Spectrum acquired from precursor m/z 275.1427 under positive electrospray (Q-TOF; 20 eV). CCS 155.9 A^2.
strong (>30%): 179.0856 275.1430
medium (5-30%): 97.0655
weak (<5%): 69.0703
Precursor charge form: [M+H]+
MONOISOTOPIC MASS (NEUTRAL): 274.1351
Which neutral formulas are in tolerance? C12H19F5O (-0.7 ppm), C12H22N2O3S (+1.1 ppm), C17H19FO2 (-5.4 ppm), C12H22F4S (-8.8 ppm), C12H19FN2O4 (+9.3 ppm); 18 CHNOPSFCl formulas within 10 ppm
Write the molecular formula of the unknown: C12H22N2O3S
Structure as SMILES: CS(=O)(=O)N1CCCN(C(=O)C2CCCC2)CC1
